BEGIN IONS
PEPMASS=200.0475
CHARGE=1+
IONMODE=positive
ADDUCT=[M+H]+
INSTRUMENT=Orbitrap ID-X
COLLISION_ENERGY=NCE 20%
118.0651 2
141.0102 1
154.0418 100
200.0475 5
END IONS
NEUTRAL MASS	199.0400
CANDIDATE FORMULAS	C9H10ClNO2 (+1.1 ppm), C8H10NO3P (+2.0 ppm), C5H11FNO4P (-3.8 ppm), C7H6FN3O3 (+4.5 ppm); 5 CHNOPSFCl formulas within 5 ppm
FORMULA	C9H10ClNO2
FRAGMENTS	154.0418 C8H9ClN+
GROUPS	carboxylic acid; primary amine; benzene ring; aryl chloride
SMILES	NC(Cc1ccccc1Cl)C(=O)O
